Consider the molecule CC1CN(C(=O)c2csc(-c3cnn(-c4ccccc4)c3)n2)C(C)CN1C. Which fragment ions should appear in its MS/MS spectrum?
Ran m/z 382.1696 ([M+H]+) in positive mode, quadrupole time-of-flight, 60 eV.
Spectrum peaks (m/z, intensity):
254.0398 25 C13H8N3OS+
253.0544 5 C13H9N4S+
226.0443 32 C12H8N3S+
199.0330 2
194.0716 4
193.0635 2
187.0332 3
182.0721 100
175.0331 5 C9H7N2S+
169.0643 51
155.0611 10
153.0452 2
143.0514 2
142.0531 3 C9H6N2+
128.0502 4 C9H6N+
104.0497 6
CCS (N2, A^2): 197.3
